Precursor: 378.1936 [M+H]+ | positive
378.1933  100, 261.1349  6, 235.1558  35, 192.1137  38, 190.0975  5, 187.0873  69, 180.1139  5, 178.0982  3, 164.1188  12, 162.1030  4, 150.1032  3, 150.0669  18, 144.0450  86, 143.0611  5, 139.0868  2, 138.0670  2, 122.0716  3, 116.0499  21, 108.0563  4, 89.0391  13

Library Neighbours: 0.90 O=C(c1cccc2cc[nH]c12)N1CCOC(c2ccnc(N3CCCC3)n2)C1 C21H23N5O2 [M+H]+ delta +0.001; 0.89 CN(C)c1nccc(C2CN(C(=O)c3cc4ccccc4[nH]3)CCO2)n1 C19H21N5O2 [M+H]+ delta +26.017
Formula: C21H23N5O2
Fragments: 235.1558 C12H19N4O+, 192.1137 C10H14N3O+, 187.0873 C11H11N2O+, 144.0450 C9H6NO+, 116.0499 C8H6N+
Rdbe: 13
Smiles: O=C(c1cc2ccccc2[nH]1)N1CCOC(c2ccnc(N3CCCC3)n2)C1
Instrument: Bruker timsTOF Pro 2
Collision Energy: 20/40/60 eV combined
Ccs: 189.6
